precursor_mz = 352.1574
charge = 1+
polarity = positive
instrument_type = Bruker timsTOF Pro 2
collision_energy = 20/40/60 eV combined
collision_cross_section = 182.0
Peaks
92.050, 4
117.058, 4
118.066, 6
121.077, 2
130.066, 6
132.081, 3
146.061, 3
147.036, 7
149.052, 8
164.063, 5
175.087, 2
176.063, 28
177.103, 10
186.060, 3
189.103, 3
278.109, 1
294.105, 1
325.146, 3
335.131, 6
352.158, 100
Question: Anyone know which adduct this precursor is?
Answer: [M+H]+
Question: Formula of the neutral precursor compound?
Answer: C19H18FN5O
Question: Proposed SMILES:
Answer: CN1C(=O)CC(CNc2ncnc3ccc(F)cc23)C1c1cccnc1
